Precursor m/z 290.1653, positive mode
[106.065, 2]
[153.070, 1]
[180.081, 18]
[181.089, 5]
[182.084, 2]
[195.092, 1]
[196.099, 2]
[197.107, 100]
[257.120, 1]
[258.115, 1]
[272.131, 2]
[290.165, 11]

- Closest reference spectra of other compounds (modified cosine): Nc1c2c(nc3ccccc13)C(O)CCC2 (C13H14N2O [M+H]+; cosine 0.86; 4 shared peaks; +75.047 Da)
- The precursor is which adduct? [M+H]+
- If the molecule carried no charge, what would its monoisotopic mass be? 289.1579
- Neutral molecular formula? C19H19N3
- What's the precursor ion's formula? C19H20N3+
- The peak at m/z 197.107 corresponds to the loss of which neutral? C6H7N
- Assigned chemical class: Triphenyl compounds
- Elucidated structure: Nc1ccc(C(c2ccc(N)cc2)c2ccc(N)cc2)cc1
- Which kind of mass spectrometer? Orbitrap ID-X
- CE: 45% (normalized)
